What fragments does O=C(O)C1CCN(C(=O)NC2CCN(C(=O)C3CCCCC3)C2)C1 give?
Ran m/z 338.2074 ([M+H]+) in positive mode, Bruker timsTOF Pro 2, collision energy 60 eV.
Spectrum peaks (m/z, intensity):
68.051 95 C4H6N+
69.034 73 C4H5O+
70.066 738 C4H8N+
83.086 753 C6H11+
85.041 171 C3H5N2O+
85.077 31 C4H9N2+
87.045 36 C4H7O2+
87.093 46 C4H11N2+
96.045 86 C5H6NO+
98.061 999 C5H8NO+
113.072 876 C5H9N2O+
114.056 47 C5H8NO2+
116.071 295 C5H10NO2+
124.039 48 C6H6NO2+
142.051 52 C6H8NO3+
183.077 30 C8H11N2O3+
Collision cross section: 182.2
